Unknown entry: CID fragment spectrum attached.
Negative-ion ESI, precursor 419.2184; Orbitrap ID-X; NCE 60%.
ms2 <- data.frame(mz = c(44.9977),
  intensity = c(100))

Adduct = [M+HCOO]-
Formula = C21H30N2O4
Smiles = COc1ccc(C(=O)N2CCCC2C(=O)NCC2CCOC2C(C)C)cc1
